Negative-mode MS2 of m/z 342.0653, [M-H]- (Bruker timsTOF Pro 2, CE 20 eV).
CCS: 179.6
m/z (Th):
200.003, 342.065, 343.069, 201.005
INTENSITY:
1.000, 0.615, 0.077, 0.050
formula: C14H17NO7S
rdbe: 7
smiles: O=C(O)C1(CNS(=O)(=O)c2cccc3c2OCO3)CCOCC1
name: 4-[(1,3-dioxaindane-4-sulfonamido)methyl]oxane-4-carboxylic acid
